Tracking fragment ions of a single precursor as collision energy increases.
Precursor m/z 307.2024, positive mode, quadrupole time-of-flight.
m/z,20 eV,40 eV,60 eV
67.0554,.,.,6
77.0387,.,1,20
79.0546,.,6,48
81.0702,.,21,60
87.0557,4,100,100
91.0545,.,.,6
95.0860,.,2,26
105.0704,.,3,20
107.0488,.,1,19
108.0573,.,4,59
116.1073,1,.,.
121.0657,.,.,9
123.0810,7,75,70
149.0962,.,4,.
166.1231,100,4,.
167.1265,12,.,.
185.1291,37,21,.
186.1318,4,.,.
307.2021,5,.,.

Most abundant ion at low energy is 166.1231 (C10H16NO+); at high energy it is 87.0557 (C3H7N2O+).
Ionization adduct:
[M+H]+
Annotated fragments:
185.1291 C9H17N2O2+; 166.1231 C10H16NO+; 123.0810 C8H11O+; 108.0573 C7H8O+; 107.0488 C7H7O+; 105.0704 C8H9+; 95.0860 C7H11+; 87.0557 C3H7N2O+
Predicted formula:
C17H26N2O3
Give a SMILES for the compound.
C1CC(O)CCC1NC(=O)NCCOc1cc(C)cc(C)c1
